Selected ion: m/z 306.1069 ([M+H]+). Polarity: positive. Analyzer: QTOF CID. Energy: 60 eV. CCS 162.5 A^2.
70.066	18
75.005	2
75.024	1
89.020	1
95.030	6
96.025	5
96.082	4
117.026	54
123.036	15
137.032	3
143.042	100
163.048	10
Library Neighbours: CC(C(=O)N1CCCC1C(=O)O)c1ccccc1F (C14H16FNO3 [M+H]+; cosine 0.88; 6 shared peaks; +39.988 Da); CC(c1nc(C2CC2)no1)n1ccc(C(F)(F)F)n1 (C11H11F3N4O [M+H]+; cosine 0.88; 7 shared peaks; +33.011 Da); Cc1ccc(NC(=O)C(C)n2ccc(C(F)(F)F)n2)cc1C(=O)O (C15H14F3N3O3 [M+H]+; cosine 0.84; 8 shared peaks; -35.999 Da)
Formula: C12H14F3N3O3
Diagnostic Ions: 70.066 = pyrrolinium (proline/pyrrolidine immonium)
Groups: carboxylic acid; amide; pyrrolidine; pyrazole; trifluoromethyl
Smiles: CC(C(=O)N1CCCC1C(=O)O)n1ccc(C(F)(F)F)n1
Name: 1-{2-[3-(trifluoromethyl)-1H-pyrazol-1-yl]propanoyl}pyrrolidine-2-carboxylic acid
